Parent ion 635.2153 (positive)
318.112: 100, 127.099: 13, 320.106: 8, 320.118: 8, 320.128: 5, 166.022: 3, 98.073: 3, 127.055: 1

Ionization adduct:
[2M+H]+
Determine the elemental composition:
C15H16ClN5O
Name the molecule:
2-(6-chloro-1H-indol-3-yl)-N-[(4,5-dimethyl-4H-1,2,4-triazol-3-yl)methyl]acetamide
SMILES:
Cc1nnc(CNC(=O)Cc2c[nH]c3cc(Cl)ccc23)n1C
Instrument:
Bruker timsTOF Pro 2
CE:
40 eV
Collision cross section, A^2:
228.3
